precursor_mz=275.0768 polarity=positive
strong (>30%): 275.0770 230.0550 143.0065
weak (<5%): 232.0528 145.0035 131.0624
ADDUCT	[M+H]+
NEUTRAL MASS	274.0684
FORMULA	C12H13ClF2N2O
NEUTRAL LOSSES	CH3NO (formamide (or NH3 + CO)) to 230.0550
SMILES	N1(Cc2ccc(Cl)c(F)c2)CC(F)CC1C(N)=O
INSTRUMENT	Bruker timsTOF Pro 2
COLLISION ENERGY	20 eV
CCS	158.3
